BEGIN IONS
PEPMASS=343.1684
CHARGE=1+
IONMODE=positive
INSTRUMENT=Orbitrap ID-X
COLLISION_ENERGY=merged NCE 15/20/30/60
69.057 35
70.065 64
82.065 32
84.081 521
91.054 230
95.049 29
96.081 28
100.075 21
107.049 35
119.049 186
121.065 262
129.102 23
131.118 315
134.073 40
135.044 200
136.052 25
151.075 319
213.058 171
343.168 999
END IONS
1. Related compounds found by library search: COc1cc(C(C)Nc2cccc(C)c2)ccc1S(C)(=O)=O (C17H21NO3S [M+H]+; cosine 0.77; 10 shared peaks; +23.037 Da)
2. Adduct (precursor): [M+H]+
3. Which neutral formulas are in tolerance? C16H26N2O4S (-0.6 ppm), C14H20F2N6O2 (-1.3 ppm), C13H27FN2O5S (-3.9 ppm); 28 CHNOPSFCl formulas within 5 ppm
4. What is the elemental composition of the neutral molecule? C16H26N2O4S
5. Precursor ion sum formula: C16H27N2O4S+
6. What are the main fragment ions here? 213.058 C10H13O3S+, 134.073 C9H10O+, 131.118 C6H15N2O+, 107.049 C7H7O+, 91.054 C7H7+, 84.081 C5H10N+, 70.065 C4H8N+, 69.057 C4H7N+
7. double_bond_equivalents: 5
8. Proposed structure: C(C)(NCC1(O)CCN(C)C1)c1ccc(S(C)(=O)=O)c(OC)c1
